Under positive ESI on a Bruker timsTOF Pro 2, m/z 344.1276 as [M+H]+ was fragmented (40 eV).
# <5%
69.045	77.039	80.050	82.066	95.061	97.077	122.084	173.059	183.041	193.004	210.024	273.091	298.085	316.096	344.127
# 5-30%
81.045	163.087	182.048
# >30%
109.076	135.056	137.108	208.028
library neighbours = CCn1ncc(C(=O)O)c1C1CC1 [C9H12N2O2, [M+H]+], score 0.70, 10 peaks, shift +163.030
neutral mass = 343.1200
candidate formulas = C17H18ClN5O (+1.0 ppm), C13H23ClFNO6 (+1.5 ppm), C15H23ClN3O2P (-3.8 ppm), C16H22ClNO5 (+4.9 ppm); 68 CHNOPSFCl formulas within 10 ppm
formula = C17H18ClN5O
fragments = 208.028 C9H7ClN3O+, 137.108 C8H13N2+, 109.076 C6H9N2+
smiles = CCn1nc(C2CC2)cc1C(=O)Nc1nc2cccc(Cl)c2n1C
name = N-(7-chloro-1-methyl-1H-1,3-benzodiazol-2-yl)-3-cyclopropyl-1-ethyl-1H-pyrazole-5-carboxamide
